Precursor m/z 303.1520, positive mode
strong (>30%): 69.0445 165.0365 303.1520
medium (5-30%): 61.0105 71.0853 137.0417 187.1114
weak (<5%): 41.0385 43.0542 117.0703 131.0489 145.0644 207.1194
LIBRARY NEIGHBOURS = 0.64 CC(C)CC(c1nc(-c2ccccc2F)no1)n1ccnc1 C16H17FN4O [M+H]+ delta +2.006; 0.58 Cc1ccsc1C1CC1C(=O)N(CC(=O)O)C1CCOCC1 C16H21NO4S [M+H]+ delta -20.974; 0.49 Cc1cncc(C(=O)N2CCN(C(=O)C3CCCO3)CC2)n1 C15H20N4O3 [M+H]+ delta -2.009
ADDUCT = [M+H]+
NEUTRAL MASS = 302.1453
CANDIDATE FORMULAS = C17H22N2OS (-1.9 ppm), C11H25Cl2FN4 (+2.3 ppm), C10H19FN8S (+3.2 ppm), C18H23O2P (+3.8 ppm); 16 CHNOPSFCl formulas within 5 ppm
FORMULA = C17H22N2OS
SMILES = CCCCCOc1ccccc1C(=CSC)n1ccnc1
NAME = Neticonazole
INSTRUMENT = Orbitrap ID-X
COLLISION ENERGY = NCE 20%
